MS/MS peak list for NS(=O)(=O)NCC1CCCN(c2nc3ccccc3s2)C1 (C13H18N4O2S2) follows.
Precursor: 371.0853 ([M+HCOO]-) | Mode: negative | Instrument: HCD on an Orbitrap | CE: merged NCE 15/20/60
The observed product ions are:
tall, 30-100%	325.0800 [C13H17N4O2S2-]
medium, 5-30%	61.9701 [NOS-]; 77.9651 [NO2S-]; 78.9729 [HNO2S-]; 79.9807 [H2NO2S-]; 94.9917 [H3N2O2S-]; 149.0176 [C7H5N2S-]; 246.1072 [C13H16N3S-]
